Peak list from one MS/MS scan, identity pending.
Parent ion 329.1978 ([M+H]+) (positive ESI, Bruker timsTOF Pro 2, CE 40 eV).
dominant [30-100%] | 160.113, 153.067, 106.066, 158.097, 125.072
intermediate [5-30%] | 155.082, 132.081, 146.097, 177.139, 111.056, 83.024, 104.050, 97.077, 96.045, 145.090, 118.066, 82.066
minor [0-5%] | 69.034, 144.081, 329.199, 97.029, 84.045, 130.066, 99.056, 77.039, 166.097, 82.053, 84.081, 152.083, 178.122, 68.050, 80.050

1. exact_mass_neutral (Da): 328.1899
2. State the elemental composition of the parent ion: C18H25N4O2+
3. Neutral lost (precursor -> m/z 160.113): C7H11N3O2
4. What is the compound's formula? C18H24N4O2
5. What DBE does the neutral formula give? 9
6. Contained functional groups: amide; aniline nitrogen; benzene ring; pyrrolidine
7. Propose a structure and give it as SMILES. Cc1noc(CCCC(=O)NCC2CCN(c3ccccc3)C2)n1
